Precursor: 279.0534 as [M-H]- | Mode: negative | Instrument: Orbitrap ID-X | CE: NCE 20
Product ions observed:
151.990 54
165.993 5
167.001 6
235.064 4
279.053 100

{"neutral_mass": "280.0615", "candidate_formulas": "C11H17FO3S2 (+1.3 ppm), C13H13ClN2O3 (-2.8 ppm), C6H12F4N4O2S (-3.7 ppm); 21 CHNOPSFCl formulas within 5 ppm", "formula": "C13H13ClN2O3", "smiles": "O=C(O)C1CCN(c2noc3ccc(Cl)cc23)CC1"}
